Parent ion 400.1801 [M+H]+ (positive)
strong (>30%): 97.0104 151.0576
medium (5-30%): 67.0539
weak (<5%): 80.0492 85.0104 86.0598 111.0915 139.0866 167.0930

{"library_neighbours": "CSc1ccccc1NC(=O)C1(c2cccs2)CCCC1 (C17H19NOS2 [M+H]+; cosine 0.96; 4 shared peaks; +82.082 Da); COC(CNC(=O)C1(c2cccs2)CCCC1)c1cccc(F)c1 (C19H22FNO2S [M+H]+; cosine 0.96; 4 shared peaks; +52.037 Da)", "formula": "C20H25N5O2S", "fragments": "151.0576 C9H11S+, 97.0104 C5H5S+, 67.0539 C5H7+", "smiles": "O=C1CCCN1Cc1cn(C2CN(C(=O)C3(c4cccs4)CCCC3)C2)nn1", "instrument": "Orbitrap ID-X", "collision_energy": "60% (normalized)"}
